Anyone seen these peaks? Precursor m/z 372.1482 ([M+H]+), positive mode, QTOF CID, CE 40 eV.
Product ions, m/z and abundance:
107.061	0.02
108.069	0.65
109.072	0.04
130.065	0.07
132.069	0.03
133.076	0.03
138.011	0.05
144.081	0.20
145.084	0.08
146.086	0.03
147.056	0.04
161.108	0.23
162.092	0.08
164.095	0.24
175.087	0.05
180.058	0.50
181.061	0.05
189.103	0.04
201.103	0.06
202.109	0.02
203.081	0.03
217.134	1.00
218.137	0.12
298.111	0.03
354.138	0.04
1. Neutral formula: C20H22ClN3O2
2. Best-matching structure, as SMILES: CCC(=O)Nc1ccc(NC2CCCN(c3ccccc3Cl)C2=O)cc1
